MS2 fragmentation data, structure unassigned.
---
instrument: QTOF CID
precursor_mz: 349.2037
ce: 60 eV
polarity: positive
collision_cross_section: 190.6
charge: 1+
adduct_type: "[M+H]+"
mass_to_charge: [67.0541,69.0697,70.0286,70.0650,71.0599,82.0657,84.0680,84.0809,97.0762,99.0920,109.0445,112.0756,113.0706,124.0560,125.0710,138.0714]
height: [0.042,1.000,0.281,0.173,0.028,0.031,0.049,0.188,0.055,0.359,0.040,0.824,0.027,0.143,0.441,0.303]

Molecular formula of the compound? C18H25FN4O2. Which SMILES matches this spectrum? O=C(CN1CCN(C(=O)N2CCCCC2)CC1)Nc1ccc(F)cc1. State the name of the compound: N-(4-fluorophenyl)-2-[4-(piperidine-1-carbonyl)piperazin-1-yl]acetamide.
